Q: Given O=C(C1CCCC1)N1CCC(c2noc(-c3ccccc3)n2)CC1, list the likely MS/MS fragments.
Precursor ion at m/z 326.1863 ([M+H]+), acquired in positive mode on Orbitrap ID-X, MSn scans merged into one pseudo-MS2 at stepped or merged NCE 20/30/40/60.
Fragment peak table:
BEGIN PEAKS
42.0339 = 6% [C2H4N+],
55.0542 = 26% [C4H7+],
56.0495 = 35% [C3H6N+],
67.0542 = 5% [C5H7+],
69.0698 = 84% [C5H9+],
84.0807 = 75% [C5H10N+],
94.0651 = 14% [C6H8N+],
97.0646 = 13% [C6H9O+],
112.0756 = 77% [C6H10NO+],
230.1289 = 100% [C13H16N3O+],
239.1180 = 6%,
326.1864 = 51% [C19H24N3O2+]
END PEAKS
